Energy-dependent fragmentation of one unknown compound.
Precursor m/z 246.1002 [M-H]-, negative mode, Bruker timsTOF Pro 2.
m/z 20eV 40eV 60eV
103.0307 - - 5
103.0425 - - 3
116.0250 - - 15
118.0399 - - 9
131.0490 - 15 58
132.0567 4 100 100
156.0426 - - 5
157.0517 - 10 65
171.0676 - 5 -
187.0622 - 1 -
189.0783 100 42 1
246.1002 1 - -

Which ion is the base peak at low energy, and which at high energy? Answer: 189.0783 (C9H9N4O-) and 132.0567 (C7H6N3-), respectively.
Identify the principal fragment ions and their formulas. 189.0783 C9H9N4O-, 157.0517 C8H5N4-, 132.0567 C7H6N3-, 116.0250 C6H2N3-
Best-fit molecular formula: C11H13N5O2
Which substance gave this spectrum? 1,3-dimethyl-1-{3-methyl-1H-pyrazolo[3,4-b]pyridine-5-carbonyl}urea
SMILES: C(=O)(c1cnc2[nH]nc(C)c2c1)N(C)C(=O)NC
